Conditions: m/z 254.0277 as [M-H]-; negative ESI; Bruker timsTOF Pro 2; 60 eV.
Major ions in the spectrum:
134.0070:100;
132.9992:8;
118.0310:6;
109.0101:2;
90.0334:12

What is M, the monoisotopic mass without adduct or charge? 255.0354
PRECURSOR_FORMULA: C14H8NO2S-
What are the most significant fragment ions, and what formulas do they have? 134.0070 C7H4NS-, 132.9992 C7H3NS-
Formula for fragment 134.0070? C7H4NS-
m/z 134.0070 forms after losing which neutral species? C7H4O2
Anyone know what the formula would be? C14H9NO2S
Double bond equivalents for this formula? 11
Functional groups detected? carboxylic acid; nitrile; benzene ring
Which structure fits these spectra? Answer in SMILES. N#Cc1ccccc1Sc1ccccc1C(=O)O
Name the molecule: 2-[(2-cyanophenyl)sulfanyl]benzoic acid
